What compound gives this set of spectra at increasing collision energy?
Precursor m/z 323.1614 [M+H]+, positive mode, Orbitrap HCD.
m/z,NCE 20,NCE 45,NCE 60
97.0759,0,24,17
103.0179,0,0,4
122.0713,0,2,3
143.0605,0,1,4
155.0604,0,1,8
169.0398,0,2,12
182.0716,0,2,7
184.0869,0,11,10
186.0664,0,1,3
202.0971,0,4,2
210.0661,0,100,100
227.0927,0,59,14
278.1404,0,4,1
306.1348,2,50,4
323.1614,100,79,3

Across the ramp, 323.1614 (C17H19N6O+) is the base peak at the low end and 210.0661 (C12H8N3O+) at the high end.
Which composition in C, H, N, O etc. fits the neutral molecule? C17H18N6O
Deduced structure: Cc1cc(Nc2ccc(C(N)=O)cc2)nc(-n2nc(C)cc2C)n1
